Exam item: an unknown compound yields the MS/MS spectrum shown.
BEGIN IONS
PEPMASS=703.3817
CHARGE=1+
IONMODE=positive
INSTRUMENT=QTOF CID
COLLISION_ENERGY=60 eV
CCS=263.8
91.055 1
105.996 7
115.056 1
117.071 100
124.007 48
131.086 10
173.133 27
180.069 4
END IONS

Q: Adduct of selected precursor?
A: [2M+H]+
Q: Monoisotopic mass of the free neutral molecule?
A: 351.1868
Q: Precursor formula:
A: C38H59N2O6S2+
Q: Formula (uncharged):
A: C19H29NO3S
Q: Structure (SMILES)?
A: c1ccc2c(c1)CCC(C(C)C)C2NC(=O)CS(=O)(=O)C(C)(C)C
